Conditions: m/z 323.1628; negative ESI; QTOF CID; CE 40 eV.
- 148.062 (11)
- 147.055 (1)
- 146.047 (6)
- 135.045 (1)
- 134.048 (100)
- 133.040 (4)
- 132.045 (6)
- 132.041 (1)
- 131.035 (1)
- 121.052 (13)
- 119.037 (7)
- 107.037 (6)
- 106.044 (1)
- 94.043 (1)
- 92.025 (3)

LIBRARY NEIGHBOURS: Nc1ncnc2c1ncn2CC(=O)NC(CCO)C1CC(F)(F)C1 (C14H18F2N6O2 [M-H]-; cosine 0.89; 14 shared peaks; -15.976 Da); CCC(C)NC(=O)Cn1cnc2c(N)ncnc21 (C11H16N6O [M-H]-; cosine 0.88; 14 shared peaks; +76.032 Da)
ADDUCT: [M-H]-
FORMULA: C17H20N6O
FRAGMENTS: 148.062 C6H6N5-, 146.047 C6H4N5-, 134.048 C5H4N5-, 121.052 C5H5N4-, 119.037 C5H3N4-
RDBE: 11
SMILES: CCCCc1ccc(NC(=O)Cn2cnc3c(N)ncnc32)cc1
